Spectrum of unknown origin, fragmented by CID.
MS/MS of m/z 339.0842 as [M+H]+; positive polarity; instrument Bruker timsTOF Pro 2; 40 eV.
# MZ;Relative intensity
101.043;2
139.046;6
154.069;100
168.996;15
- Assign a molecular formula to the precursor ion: C15H19N2O3S2+
- Molecular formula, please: C15H18N2O3S2
- Which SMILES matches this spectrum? CCc1nc(CCNC(=O)c2ccc(C(=O)OC)s2)sc1C
